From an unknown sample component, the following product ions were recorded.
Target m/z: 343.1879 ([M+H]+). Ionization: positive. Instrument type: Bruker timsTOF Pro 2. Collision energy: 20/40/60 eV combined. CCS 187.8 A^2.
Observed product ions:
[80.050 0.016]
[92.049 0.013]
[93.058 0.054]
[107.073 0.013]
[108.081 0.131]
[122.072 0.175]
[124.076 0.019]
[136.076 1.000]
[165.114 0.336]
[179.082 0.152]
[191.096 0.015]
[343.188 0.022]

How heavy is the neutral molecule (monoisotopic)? 342.1804. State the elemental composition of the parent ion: C17H23N6O2+. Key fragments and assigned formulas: 179.082 C9H11N2O2+; 165.114 C8H13N4+; 136.076 C8H10NO+; 122.072 C6H8N3+; 108.081 C7H10N+; 93.058 C6H7N+. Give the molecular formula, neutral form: C17H22N6O2. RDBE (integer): 10. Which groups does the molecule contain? urea; pyridine; piperazine; pyrimidine. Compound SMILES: Cc1cc(C)c(CNC(=O)N2CCN(c3ncccn3)CC2)c(=O)[nH]1. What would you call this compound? N-[(4,6-dimethyl-2-oxo-1,2-dihydropyridin-3-yl)methyl]-4-(pyrimidin-2-yl)piperazine-1-carboxamide.
